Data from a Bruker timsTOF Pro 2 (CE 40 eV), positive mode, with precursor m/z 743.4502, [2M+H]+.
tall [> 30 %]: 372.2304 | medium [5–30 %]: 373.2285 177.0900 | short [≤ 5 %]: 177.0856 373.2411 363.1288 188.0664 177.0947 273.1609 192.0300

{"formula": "C21H29N3O3", "smiles": "CCn1ccnc1C1OCCCC1NCc1cc(OC)cc2c1OC(C)C2"}
